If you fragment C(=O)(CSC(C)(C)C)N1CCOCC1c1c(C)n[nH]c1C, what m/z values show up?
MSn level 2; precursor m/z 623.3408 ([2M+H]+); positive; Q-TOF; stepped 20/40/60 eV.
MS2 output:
312.174:100[C15H26N3O2S+] 118.033:33[C4H8NOS+] 160.043:25[C6H10NO2S+] 256.112:22[C11H18N3O2S+] 174.095:11[C8H16NOS+] 139.087:11[C7H11N2O+] 97.077:4[C5H9N2+]
CCS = 248.9
